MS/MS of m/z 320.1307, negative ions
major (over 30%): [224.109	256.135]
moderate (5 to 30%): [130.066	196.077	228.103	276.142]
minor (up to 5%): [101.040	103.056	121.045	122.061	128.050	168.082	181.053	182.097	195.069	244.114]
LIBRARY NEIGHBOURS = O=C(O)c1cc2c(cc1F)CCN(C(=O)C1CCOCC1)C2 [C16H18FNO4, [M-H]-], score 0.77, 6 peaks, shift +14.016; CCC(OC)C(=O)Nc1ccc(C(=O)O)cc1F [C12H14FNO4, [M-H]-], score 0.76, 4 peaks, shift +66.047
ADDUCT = [M-H]-
NEUTRAL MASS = 321.1376
CANDIDATE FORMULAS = C17H20FNO4 (+1.1 ppm), C15H22F3NOS (+1.7 ppm), C12H23F4NO2S (-1.8 ppm), C15H25F2NS2 (-5.2 ppm), C8H19F4N7S (+6.5 ppm); 36 CHNOPSFCl formulas within 10 ppm
FORMULA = C17H20FNO4
FRAGMENTS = 276.142 C16H19FNO2-, 256.135 C16H18NO2-, 228.103 C14H14NO2-, 224.109 C15H14NO-, 130.066 C9H8N-, 101.040 C8H5-
SMILES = COC1(CC(=O)N2CCc3cc(F)c(C(=O)O)cc3C2)CCC1
NAME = 6-fluoro-2-[2-(1-methoxycyclobutyl)acetyl]-1,2,3,4-tetrahydroisoquinoline-7-carboxylic acid
INSTRUMENT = Bruker timsTOF Pro 2
COLLISION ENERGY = 40 eV
CCS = 183.8
